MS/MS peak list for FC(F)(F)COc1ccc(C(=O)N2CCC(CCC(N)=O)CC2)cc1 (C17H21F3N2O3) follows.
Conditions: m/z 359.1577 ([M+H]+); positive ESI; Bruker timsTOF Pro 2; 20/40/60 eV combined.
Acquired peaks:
Peak  MZ  Relative intensity  annotation
1  83.0294  8
2  92.0258  3  C6H4O+
3  111.0244  14
4  127.0356  4  C7H5F2+
5  139.1234  5  C8H15N2+
6  175.0370  6  C8H6F3O+
7  203.0320  100  C9H6F3O2+
8  359.1586  28  C17H22F3N2O3+
